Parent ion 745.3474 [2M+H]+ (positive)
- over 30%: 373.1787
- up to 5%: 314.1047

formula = C21H20N6O
fragments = 373.1787 C21H21N6O+
smiles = CCN(C)C(=O)c1cc(-c2cccnc2)nc2c1cnn2Cc1cccnc1
instrument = Bruker timsTOF Pro 2
collision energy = stepped 20/40/60 eV
ccs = 251.8
